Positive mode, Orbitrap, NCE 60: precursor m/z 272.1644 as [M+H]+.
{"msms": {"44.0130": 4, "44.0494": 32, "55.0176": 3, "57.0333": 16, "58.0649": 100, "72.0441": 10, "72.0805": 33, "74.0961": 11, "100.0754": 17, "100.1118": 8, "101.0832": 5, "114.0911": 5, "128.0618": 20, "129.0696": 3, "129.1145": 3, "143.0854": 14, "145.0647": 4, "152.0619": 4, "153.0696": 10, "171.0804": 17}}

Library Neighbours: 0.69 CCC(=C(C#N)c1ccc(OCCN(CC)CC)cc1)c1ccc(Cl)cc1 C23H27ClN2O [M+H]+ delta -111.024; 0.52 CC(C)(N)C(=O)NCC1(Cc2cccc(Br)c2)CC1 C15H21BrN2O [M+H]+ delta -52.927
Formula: C17H21NO2
Fragments: 171.0804 C12H11O+, 143.0854 C11H11+, 128.0618 C10H8+, 100.0754 C5H10NO+, 72.0805 C4H10N+, 58.0649 C3H8N+, 57.0333 C3H5O+, 44.0494 C2H6N+
Groups: amide, benzene ring
Smiles: CCN(CC)C(=O)C(C)Oc1cccc2ccccc12
Name: Napropamide
